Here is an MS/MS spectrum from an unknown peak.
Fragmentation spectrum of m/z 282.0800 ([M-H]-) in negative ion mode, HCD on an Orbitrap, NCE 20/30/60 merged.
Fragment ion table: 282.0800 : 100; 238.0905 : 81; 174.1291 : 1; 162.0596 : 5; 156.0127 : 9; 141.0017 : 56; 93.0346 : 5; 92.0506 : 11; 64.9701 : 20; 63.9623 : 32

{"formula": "C13H17NO4S", "smiles": "O=C(O)CC1CCCN(S(=O)(=O)c2ccccc2)C1"}
